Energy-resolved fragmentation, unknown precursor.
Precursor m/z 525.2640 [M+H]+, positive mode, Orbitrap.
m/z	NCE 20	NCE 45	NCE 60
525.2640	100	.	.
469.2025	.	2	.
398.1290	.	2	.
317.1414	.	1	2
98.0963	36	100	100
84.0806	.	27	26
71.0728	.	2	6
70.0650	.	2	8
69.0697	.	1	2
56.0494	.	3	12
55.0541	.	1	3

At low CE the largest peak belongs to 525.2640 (C27H37N6O3S+); by high CE, 98.0963 (C6H12N+) is largest.
Q: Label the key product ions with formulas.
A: 98.0963 C6H12N+, 84.0806 C5H10N+, 56.0494 C3H6N+
Q: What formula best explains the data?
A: C27H36N6O3S
Q: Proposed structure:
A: Cc1cnc(Nc2ccc(OCCN3CCCC3)cc2)nc1Nc1cccc(S(=O)(=O)NC(C)(C)C)c1
Q: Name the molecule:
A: Fedratinib
